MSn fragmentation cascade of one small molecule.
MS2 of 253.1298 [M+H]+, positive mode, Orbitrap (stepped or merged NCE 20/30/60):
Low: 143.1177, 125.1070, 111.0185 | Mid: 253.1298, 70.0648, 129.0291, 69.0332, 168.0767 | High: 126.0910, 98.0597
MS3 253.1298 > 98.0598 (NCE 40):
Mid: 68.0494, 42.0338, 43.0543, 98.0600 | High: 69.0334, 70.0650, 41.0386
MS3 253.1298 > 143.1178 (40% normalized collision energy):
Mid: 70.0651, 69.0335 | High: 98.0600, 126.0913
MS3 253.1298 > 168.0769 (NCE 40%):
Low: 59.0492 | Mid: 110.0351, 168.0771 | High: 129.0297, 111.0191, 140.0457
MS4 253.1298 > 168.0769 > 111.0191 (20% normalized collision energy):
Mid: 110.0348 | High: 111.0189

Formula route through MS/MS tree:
C11H17N4O3+ -(C6H9N3O2)-> C5H8NO+
C11H17N4O3+ -(C4H2N2O2)-> C7H15N2O+
C11H17N4O3+ -(C4H7NO)-> C7H10N3O2+ -(C3H7N)-> C4H3N2O2+
1. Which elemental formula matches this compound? C11H16N4O3
2. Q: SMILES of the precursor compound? O=C1CC(C(=O)NCCCN2CCCC2=O)=NN1
